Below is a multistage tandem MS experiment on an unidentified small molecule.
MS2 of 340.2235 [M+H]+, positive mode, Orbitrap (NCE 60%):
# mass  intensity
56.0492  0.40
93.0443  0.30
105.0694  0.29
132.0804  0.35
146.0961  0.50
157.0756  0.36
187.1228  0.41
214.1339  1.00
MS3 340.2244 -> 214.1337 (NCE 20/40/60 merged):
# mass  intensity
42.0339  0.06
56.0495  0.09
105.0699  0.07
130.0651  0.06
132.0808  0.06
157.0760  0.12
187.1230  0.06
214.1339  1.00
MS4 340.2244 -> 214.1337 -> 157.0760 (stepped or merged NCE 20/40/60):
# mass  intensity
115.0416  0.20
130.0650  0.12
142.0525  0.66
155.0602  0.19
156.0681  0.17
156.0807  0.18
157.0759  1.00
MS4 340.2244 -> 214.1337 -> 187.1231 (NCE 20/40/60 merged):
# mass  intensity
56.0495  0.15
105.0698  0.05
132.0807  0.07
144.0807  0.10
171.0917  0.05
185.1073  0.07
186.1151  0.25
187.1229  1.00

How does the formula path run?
C18H26N7+ -(C5H10N4)-> C13H16N3+ -(C3H7N)-> C10H9N2+
C18H26N7+ -(C5H10N4)-> C13H16N3+ -(CHN)-> C12H15N2+
FORMULA	C18H25N7
SMILES	Cc1ccc(C)c(-n2ncc(NCc3nnnn3C(C)(C)C)c2C)c1
